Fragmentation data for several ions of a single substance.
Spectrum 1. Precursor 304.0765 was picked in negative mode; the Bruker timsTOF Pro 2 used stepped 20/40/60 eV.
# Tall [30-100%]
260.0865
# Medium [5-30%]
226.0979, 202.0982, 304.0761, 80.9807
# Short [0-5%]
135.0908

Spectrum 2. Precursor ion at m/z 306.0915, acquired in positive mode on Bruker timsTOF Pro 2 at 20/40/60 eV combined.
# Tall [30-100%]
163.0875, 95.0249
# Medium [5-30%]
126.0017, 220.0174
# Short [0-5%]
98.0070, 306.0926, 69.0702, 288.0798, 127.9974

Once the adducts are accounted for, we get 305.0838 from 304.0765 as [M-H]-, 305.0842 from 306.0915 as [M+H]+.
{"formula": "C14H15N3O3S", "fragments": "from the [M+H]+ precursor, 220.0174 C9H6N3O2S+, 163.0875 C9H11N2O+, 126.0017 C5H4NOS+, 95.0249 C4H3N2O+", "smiles": "O=C(O)c1csc(NC(=O)c2ccn(C3CCCC3)n2)c1"}
